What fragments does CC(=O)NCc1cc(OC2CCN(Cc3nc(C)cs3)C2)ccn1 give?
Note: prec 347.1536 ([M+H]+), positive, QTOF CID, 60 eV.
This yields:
|ProductMz|RelativeIntensity [%]|
|:-:|:-:|
|112.022|100.0|
|82.065|56.2|
|72.003|32.6|
|108.045|20.6|
|70.995|10.4|
|85.010|8.8|
|125.071|8.2|
|68.050|8.1|
|114.018|4.4|
|181.080|4.3|
|80.050|3.9|
|67.042|3.4|
|100.021|2.0|
Collision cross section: 180.5
